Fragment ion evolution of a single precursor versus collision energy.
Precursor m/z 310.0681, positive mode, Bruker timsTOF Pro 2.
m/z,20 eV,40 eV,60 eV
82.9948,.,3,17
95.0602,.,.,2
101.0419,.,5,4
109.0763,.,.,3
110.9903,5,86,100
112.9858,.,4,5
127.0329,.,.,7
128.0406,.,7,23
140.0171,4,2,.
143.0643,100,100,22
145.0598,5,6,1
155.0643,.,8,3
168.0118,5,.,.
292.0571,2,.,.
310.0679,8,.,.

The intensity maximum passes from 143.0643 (C6H11N2S+) at low energy to 110.9903 (C5H3OS+) at high energy.
Q: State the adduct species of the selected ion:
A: [M+H]+
Q: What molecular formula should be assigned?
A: C13H15N3O2S2
Q: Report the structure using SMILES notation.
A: CCc1nc(NC(=O)CNC(=O)c2ccsc2)sc1C
Q: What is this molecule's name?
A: N-(4-ethyl-5-methyl-1,3-thiazol-2-yl)-2-[(thiophen-3-yl)formamido]acetamide
